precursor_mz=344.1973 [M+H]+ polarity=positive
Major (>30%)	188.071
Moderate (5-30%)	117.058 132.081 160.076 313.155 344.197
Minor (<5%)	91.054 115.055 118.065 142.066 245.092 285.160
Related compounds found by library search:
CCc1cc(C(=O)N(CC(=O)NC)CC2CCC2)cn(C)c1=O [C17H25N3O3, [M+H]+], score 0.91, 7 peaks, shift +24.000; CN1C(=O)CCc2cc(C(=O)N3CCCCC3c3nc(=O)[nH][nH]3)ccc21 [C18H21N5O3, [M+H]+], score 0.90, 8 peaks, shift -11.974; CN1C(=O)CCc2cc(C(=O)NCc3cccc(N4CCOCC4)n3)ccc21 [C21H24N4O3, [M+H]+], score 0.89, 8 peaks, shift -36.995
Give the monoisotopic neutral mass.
343.1896
Chemical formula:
C19H25N3O3
Candidate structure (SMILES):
C=C(C)CCN(CC(=O)NC)C(=O)c1ccc2c(c1)CCC(=O)N2C
Instrument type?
Bruker timsTOF Pro 2
CE:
stepped 20/40/60 eV
CCS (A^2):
187.4
